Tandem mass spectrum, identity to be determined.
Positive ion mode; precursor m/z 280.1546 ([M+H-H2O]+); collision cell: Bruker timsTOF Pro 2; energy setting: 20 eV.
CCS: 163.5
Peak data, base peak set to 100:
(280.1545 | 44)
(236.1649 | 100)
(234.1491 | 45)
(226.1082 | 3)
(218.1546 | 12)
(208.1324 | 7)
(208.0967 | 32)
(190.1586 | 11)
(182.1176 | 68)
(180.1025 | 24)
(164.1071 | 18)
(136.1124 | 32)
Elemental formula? C15H23NO5
Structure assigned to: 1-{1-[(cyclopropylmethoxy)carbonyl]-3-hydroxypiperidin-3-yl}cyclobutane-1-carboxylic acid
Resolved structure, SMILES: O=C(OCC1CC1)N1CCCC(O)(C2(C(=O)O)CCC2)C1
